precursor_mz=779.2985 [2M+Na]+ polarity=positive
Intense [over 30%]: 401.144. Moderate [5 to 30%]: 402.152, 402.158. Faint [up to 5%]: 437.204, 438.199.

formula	C20H21F3N2O2
rdbe	10
instrument	Bruker timsTOF Pro 2
collision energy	60 eV
ccs	268.7
